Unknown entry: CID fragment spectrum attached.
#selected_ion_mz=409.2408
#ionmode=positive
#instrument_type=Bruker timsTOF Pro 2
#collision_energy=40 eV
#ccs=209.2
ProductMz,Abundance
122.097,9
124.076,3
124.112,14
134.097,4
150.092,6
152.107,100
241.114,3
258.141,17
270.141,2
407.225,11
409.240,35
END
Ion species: [M+H]+. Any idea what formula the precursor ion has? C24H30FN4O+. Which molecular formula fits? C24H29FN4O. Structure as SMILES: O=C(C1CC2CCCCN2C1)N1CCC(c2nccc(-c3ccc(F)cc3)n2)CC1.
